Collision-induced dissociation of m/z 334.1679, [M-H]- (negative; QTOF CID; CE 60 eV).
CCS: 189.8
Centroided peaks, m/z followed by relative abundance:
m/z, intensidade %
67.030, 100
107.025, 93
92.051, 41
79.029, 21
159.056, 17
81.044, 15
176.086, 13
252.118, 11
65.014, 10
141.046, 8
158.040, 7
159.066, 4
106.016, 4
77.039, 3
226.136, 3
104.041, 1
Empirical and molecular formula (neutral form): C19H21N5O. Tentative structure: O=C(Cn1ccnc1)Nc1cc(C2CCCC2)nn1-c1ccccc1. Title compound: N-(3-cyclopentyl-1-phenyl-1H-pyrazol-5-yl)-2-(1H-imidazol-1-yl)acetamide.
